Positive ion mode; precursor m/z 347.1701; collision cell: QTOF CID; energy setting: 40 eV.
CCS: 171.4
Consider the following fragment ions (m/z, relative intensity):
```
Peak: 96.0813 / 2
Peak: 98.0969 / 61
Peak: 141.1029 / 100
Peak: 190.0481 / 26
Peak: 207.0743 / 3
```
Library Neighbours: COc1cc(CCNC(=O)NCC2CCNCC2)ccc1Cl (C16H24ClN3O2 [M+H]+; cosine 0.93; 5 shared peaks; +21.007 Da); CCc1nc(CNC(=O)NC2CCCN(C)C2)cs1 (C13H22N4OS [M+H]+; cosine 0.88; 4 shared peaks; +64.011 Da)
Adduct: [M+H]+
Neutral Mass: 346.1617
Formula: C15H21F3N4O2
Fragments: 207.0743 C8H10F3N2O+, 190.0481 C8H7F3NO+, 141.1029 C7H13N2O+, 98.0969 C6H12N+
Rdbe: 6
Smiles: c1cc(OCC(F)(F)F)ncc1CNC(=O)NCC1CCNCC1
